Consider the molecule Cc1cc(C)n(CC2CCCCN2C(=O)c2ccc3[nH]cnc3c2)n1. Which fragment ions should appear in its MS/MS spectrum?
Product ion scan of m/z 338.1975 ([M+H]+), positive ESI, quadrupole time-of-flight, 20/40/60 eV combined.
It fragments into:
**major, above 30% of base peak** 145.0407 [C8H5N2O+],242.1295 [C14H16N3O+]
**moderate, 5-30%** 117.0453 [C7H5N2+],131.0610 [C8H7N2+],338.1980 [C19H24N5O+]
**minor, below 5%** 90.0346 [C6H4N+],98.0972 [C6H12N+]
Collision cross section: 185.2
